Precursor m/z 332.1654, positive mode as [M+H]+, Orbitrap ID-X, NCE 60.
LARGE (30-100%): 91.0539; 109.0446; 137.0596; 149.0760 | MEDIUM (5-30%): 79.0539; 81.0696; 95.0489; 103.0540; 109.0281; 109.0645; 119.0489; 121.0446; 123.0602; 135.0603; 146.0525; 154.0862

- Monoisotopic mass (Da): 331.1584
- Calculated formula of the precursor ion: C19H23FNO3+
- Can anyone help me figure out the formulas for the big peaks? 154.0862 C8H12NO2+; 149.0760 C10H10F+; 146.0525 C10H7F+; 137.0596 C8H9O2+; 135.0603 C9H8F+; 109.0645 C7H9O+; 109.0446 C7H6F+; 91.0539 C7H7+
- formula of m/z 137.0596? C8H9O2+
- Going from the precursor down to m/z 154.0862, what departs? C11H11FO
- Structurally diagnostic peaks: 109.0446 = fluorobenzyl
- Suggest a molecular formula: C19H22FNO3
- RDBE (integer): 9
- Detected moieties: amide; benzene ring; furan; aryl fluoride
- Resolved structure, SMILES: CC(C)c1ccoc1C(=O)NC1(c2cccc(F)c2)CCOCC1
